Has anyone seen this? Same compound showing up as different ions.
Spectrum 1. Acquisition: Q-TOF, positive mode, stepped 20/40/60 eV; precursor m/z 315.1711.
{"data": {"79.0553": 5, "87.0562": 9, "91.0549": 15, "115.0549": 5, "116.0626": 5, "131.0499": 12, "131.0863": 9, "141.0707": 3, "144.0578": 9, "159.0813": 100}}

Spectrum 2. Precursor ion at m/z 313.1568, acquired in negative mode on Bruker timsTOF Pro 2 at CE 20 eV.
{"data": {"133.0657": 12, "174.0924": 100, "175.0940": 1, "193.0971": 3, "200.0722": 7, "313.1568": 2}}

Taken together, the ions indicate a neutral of 314.1638 from 315.1711 as [M+H]+; 314.1641 from 313.1568 as [M-H]-.
- what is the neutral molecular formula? C18H22N2O3
- What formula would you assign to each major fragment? from the [M-H]- precursor, 200.0722 C12H10NO2-, 174.0924 C11H12NO-, 133.0657 C9H9O-
- In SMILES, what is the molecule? Cc1c(C(C)NC(=O)NC2C=CC(CO)C2)oc2ccccc12
